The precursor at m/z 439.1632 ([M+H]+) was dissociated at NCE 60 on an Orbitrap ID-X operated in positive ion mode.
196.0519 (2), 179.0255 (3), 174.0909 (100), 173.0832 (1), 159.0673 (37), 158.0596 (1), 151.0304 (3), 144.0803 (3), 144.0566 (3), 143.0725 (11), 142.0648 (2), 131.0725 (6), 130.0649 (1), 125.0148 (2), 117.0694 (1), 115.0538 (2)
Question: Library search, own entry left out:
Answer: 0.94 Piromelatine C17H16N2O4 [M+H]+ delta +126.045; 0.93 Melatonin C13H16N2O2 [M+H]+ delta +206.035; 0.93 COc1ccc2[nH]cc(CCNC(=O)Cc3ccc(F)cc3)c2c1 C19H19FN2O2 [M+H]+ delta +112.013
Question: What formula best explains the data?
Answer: C22H23ClN6O2
Question: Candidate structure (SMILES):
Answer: COc1ccc2[nH]cc(CCNC(=O)CC(Cn3cnnn3)c3ccc(Cl)cc3)c2c1
